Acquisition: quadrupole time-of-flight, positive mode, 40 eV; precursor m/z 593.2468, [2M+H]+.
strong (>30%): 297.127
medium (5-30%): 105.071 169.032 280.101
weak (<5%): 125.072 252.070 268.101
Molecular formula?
C14H20N2O3S
Give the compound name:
2-ethyl-N-(7-oxoazepan-4-yl)benzene-1-sulfonamide
Connectivity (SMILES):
CCc1ccccc1S(=O)(=O)NC1CCNC(=O)CC1
